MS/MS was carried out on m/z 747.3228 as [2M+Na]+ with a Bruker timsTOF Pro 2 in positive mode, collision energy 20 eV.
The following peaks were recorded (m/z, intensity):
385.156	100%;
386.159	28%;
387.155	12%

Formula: C19H26N2O3S
